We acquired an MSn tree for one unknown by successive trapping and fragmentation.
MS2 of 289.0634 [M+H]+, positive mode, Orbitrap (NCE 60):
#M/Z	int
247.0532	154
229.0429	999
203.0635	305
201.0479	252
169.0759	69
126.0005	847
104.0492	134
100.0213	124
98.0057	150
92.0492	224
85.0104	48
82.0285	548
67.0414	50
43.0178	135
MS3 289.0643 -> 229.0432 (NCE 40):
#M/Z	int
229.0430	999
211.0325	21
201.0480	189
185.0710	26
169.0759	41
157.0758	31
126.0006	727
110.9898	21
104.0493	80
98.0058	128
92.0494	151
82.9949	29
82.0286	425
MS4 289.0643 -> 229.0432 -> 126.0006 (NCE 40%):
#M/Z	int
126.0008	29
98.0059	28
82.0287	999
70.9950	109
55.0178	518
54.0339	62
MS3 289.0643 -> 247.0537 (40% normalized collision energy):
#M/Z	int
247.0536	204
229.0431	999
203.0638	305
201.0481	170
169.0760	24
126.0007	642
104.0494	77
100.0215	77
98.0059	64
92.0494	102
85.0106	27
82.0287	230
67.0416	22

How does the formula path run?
C14H13N2O3S+ -(C2H4O2)-> C12H9N2OS+ -(C7H5N)-> C5H4NOS+
C14H13N2O3S+ -(C2H2O)-> C12H11N2O2S+
FORMULA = C14H12N2O3S
SMILES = CC(=O)N(c1ccccc1)c1nc(C=CC(=O)O)cs1
